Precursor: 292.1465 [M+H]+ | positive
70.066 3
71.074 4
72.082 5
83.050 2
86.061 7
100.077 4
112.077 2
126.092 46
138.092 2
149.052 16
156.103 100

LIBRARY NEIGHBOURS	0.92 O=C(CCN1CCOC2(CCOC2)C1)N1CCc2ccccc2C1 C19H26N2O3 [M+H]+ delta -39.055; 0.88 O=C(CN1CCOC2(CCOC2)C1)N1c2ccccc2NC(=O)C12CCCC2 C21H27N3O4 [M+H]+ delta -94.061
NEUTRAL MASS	291.1383
FORMULA	C15H18FN3O2
PRECURSOR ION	C15H19FN3O2+
FRAGMENTS	156.103 C8H14NO2+; 149.052 C8H6FN2+; 126.092 C7H12NO+; 100.077 C5H10NO+; 86.061 C4H8NO+; 72.082 C4H10N+; 71.074 C4H9N+; 70.066 C4H8N+
SMILES	Fc1cccc2[nH]c(CN3CCOC4(CCOC4)C3)nc12
INSTRUMENT	Bruker timsTOF Pro 2
COLLISION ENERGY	40 eV
CCS	167.0
